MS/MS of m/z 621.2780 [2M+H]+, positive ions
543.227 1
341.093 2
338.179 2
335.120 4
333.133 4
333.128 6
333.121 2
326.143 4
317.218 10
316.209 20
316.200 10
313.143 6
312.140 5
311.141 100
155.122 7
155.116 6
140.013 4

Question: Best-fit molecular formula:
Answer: C15H22N2O3S
Question: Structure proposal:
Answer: Cc1ccc(S(=O)(=O)CCC(=O)N2CCC(CN)C2)cc1
Question: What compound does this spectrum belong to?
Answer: 1-[3-(aminomethyl)pyrrolidin-1-yl]-3-(4-methylbenzenesulfonyl)propan-1-one
Question: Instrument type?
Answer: Bruker timsTOF Pro 2
Question: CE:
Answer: 40 eV
Question: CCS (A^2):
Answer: 241.7
